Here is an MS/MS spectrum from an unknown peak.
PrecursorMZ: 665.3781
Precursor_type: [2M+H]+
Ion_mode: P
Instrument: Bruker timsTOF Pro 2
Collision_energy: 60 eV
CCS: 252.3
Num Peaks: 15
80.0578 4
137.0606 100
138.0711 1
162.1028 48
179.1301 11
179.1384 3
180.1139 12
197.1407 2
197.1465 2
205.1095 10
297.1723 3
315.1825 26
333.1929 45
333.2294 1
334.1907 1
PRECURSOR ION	C34H49N8O6+
FRAGMENTS	333.1929 C17H25N4O3+; 315.1825 C17H23N4O2+; 180.1139 C9H14N3O+; 162.1028 C9H12N3+; 137.0606 C8H9O2+
FORMULA	C17H24N4O3
RDBE	8
GROUPS	amide, alcohol, furan
SMILES	CC(C)c1occc1C(=O)NCC1CC(c2nncn2C)CC1O
